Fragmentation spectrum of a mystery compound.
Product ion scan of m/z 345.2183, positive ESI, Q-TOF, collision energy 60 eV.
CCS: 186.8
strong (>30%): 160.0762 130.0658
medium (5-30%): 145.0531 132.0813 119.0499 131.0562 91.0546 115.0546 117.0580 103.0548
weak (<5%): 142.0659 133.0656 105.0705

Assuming [M+H]+, subtracting the adduct gives 345.2183 - 1.0073 = 344.2110 Da for the neutral.
Within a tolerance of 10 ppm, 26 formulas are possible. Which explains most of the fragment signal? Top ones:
C20H28N2O3 +3.0 ppm, 95%
C10H26F2N8O3 +4.2 ppm, 42%
C18H25FN6 -4.2 ppm, 36%
C13H25FN8O2 +7.5 ppm, 35%
Going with C20H28N2O3 here - most fragments fit it, +3.0 ppm off, RDBE 8.
What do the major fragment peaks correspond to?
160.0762 C10H10NO+, loss of C10H19NO2
145.0531 C9H7NO+, loss of C11H22NO2
132.0813 C9H10N+, loss of C11H19NO3
130.0658 C9H8N+, loss of C11H21NO3
119.0499 C8H7O+, loss of C12H22N2O2
Cleavage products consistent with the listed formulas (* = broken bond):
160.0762 *CN1CCc2ccccc2C1=O
145.0531 *N1CCc2ccccc2C1=O
119.0499 *Cc1ccccc1C(*)=O
The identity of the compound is CC(C)C1OCCCC1CNC(=O)CN1CCc2ccccc2C1=O, formula C20H28N2O3.
